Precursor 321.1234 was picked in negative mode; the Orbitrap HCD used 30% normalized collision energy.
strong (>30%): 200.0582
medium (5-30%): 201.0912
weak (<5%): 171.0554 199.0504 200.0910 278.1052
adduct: [M-H]-
formula: C19H18N2O3
precursor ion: C19H17N2O3-
fragments: 201.0912 C13H13O2-; 200.0582 C11H8N2O2-; 199.0504 C11H7N2O2-
smiles: c1(NC(=O)c2ccc(COc3cc(C)ccc3C)o2)ccncc1
